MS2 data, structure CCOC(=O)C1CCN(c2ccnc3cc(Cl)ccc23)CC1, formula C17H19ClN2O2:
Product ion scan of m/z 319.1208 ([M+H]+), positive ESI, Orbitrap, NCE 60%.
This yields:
> 30 %: 291.0895
5–30 %: 164.0260	179.0370	191.0370
≤ 5 %: 205.0526	245.0840	247.0996
